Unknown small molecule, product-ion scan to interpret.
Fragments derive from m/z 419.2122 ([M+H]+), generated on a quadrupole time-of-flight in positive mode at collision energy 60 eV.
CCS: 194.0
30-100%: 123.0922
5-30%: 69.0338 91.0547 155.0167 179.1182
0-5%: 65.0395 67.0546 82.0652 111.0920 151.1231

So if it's [M+H]+, the molecule itself is 419.2122 - 1.0073 = 418.2049 Da.
Accurate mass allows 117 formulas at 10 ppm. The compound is C21H30N4O3S (+2.5 ppm, 9 rings plus double bonds).
Proposed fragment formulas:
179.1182 C10H15N2O+, loss of C11H16N2O2S
155.0167 C7H7O2S+, loss of C14H24N4O
151.1231 C9H15N2+, loss of C12H16N2O3S
123.0922 C7H11N2+, loss of C14H20N2O3S
111.0920 C6H11N2+, loss of C15H20N2O3S
91.0547 C7H7+, loss of C14H24N4O3S
69.0338 C4H5O+, loss of C17H26N4O2S
Cleaved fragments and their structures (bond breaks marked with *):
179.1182 *C(=O)C(C)Cn1nc(C)c(C)c1C
155.0167 *S(=O)(=O)c1ccc(C)cc1
151.1231 *C(C)Cn1nc(C)c(C)c1C
123.0922 *Cn1nc(C)c(C)c1C
Result: 2-methyl-1-[4-(4-methylbenzenesulfonyl)piperazin-1-yl]-3-(3,4,5-trimethyl-1H-pyrazol-1-yl)propan-1-one | C21H30N4O3S | Cc1ccc(S(=O)(=O)N2CCN(C(=O)C(C)Cn3nc(C)c(C)c3C)CC2)cc1
